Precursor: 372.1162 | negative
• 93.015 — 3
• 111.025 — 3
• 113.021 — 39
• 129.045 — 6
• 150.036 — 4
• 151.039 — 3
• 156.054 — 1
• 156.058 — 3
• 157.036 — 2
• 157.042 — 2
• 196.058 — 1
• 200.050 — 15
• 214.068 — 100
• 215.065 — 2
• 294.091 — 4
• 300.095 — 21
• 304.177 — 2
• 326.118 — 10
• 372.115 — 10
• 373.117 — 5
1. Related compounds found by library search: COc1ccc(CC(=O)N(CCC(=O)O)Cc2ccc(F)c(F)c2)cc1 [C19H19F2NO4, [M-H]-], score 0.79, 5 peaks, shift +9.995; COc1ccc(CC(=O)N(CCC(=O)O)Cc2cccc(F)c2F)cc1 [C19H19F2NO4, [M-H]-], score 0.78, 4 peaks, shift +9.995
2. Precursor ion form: [M-H]-
3. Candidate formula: C19H17F2N3O3
4. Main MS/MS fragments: 300.095 C16H12F2N3O-; 214.068 C10H10F2NO2-; 150.036 C8H5FNO-; 129.045 C8H5N2-; 113.021 C6H3F2-
5. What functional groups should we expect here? carboxylic acid; amide; benzene ring; pyridine; aryl fluoride
6. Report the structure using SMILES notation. c1(F)c(F)cccc1CN(CCC(=O)O)C(=O)Cc1c[nH]c2ncccc12
7. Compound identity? 3-{N-[(2,3-difluorophenyl)methyl]-2-{1H-pyrrolo[2,3-b]pyridin-3-yl}acetamido}propanoic acid
8. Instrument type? Bruker timsTOF Pro 2
9. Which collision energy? stepped 20/40/60 eV
10. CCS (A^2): 189.3
